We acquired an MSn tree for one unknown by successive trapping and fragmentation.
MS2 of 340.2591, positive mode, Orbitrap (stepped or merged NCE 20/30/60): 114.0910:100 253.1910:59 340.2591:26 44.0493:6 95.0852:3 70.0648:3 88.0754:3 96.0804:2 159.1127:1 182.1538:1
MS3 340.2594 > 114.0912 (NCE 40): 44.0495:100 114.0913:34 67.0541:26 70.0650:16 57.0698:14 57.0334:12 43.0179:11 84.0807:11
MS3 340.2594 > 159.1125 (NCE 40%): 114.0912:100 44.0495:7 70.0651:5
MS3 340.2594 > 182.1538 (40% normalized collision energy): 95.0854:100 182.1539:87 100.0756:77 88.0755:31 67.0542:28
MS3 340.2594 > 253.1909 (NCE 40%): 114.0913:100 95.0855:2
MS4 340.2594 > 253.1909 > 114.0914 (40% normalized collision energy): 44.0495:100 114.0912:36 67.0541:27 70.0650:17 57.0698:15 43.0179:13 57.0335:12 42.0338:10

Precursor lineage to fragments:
C18H34N3O3+ -(C12H22N2O2)-> C6H12NO+
C18H34N3O3+ -(C11H19NO)-> C7H15N2O2+
C18H34N3O3+ -(C7H14N2O2)-> C11H20NO+
C18H34N3O3+ -(C4H9NO)-> C14H25N2O2+ -(C8H13NO)-> C6H12NO+
Adduct: [M+H]+
Formula: C18H33N3O3
Smiles: O=C(CN1CCCC1CO)NCC1(N2CCOCC2)CCCCC1
